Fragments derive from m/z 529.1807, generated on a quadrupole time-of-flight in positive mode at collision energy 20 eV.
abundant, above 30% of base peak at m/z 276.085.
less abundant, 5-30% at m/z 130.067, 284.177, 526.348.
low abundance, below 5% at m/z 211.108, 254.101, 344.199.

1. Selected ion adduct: [2M+Na]+
2. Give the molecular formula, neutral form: C12H15NO5
3. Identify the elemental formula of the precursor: C24H30N2NaO10+
4. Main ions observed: 276.085 C12H15NNaO5+; 130.067 C9H8N+
5. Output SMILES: Cc1cc(C(=O)N2CCOC(C(=O)O)C2)c(C)o1
